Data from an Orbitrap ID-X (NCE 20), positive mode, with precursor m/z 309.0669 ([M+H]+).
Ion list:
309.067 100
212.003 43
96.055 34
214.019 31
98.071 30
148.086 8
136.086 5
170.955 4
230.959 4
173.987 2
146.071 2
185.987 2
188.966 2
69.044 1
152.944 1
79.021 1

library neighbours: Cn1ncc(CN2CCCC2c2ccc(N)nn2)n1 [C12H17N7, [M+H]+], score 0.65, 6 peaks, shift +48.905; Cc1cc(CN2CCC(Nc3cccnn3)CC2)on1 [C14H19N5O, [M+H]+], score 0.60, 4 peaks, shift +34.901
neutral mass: 308.0596
formula: C14H14Cl2N4
fragments: 214.019 C10H10Cl2N+; 212.003 C10H8Cl2N+; 148.086 C8H10N3+; 136.086 C7H10N3+; 96.055 C4H6N3+
rdbe: 9
smiles: c1(NC2CCN(c3ccc(Cl)c(Cl)c3)C2)cnccn1
